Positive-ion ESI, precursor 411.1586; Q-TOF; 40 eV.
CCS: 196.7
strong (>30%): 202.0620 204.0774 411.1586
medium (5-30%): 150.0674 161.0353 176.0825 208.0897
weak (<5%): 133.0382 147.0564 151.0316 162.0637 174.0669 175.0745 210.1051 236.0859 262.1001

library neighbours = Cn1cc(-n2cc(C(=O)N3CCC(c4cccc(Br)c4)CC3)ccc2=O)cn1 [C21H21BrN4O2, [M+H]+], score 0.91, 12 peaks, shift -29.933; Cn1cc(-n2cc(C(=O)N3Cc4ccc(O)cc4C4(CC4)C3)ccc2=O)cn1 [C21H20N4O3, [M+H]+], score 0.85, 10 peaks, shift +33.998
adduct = [M+H]+
neutral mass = 410.1510
formula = C22H23ClN4O2
smiles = Cn1cc(-n2cc(C(=O)N3CCC(C)(c4cccc(Cl)c4)CC3)ccc2=O)cn1
